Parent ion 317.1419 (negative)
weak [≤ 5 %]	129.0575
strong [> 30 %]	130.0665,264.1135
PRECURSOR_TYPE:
[M-H]-
What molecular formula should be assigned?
C19H18N4O
Substructures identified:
amide; nitrile; benzene ring; pyridine; indole
What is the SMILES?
Cc1ccc2cc(C(=O)N(CCC#N)Cc3cccnc3)[nH]c2c1
Identify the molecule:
N-(2-cyanoethyl)-6-methyl-N-[(pyridin-3-yl)methyl]-1H-indole-2-carboxamide
Instrument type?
Bruker timsTOF Pro 2
Collision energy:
stepped 20/40/60 eV
Collision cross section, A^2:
189.5
